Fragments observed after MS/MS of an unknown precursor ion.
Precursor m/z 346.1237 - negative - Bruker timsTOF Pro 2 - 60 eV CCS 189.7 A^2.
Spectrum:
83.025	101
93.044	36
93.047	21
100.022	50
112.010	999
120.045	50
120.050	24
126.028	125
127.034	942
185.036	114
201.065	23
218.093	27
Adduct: [M-H]-
Formula: C17H21N3O3S
Smiles: COc1ccc(C(CC(=O)Nc2nc(C)c(C)s2)NC(C)=O)cc1
Name: N-(4,5-dimethyl-1,3-thiazol-2-yl)-3-acetamido-3-(4-methoxyphenyl)propanamide
